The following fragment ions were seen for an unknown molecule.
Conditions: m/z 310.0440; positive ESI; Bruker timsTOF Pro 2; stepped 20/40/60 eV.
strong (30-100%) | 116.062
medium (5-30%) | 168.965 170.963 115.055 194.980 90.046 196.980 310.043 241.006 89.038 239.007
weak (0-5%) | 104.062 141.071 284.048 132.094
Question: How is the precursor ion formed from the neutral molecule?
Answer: [M+H-NH3]+
Question: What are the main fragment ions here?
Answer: 239.007 C11H12BrO+, 194.980 C9H8Br+, 168.965 C7H6Br+, 116.062 C9H8+, 115.055 C9H7+, 104.062 C8H8+, 90.046 C7H6+, 89.038 C7H5+
Question: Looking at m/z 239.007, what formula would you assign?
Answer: C11H12BrO+
Question: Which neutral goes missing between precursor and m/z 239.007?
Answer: C3H5NO
Question: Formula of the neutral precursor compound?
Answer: C14H19BrN2O2
Question: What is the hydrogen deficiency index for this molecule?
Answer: 6
Question: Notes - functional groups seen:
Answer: amide, benzene ring, aryl bromide
Question: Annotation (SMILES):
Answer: CN(CC(N)=O)C(=O)CCCCc1ccc(Br)cc1
Question: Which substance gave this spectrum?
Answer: 5-(4-bromophenyl)-N-(carbamoylmethyl)-N-methylpentanamide
